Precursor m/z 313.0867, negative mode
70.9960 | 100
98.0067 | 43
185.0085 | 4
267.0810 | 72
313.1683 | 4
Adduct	[M+HCOO]-
Formula	C12H16N2O3S
Fragments	267.0810 C12H15N2O3S-; 98.0067 C4H4NS-
Neutral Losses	CH2O2 (formic acid from the adduct) to 267.0810
Smiles	Cc1ncsc1C(=O)N1CCC(CC(=O)O)CC1
Instrument	Orbitrap ID-X, MSn scans merged into one pseudo-MS2
Collision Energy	stepped or merged NCE 20/40/45/60
